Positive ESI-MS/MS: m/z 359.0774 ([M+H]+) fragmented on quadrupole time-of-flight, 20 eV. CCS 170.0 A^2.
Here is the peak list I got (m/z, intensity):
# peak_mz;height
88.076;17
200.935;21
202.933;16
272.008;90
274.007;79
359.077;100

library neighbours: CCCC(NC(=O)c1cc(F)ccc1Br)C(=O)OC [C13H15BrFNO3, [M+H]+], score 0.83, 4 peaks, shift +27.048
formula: C15H20BrFN2O2
fragments: 272.008 C11H12BrFNO+, 200.935 C7H3BrFO+, 88.076 C4H10NO+
smiles: CC(C)(CNC(=O)c1ccc(F)cc1Br)N1CCOCC1
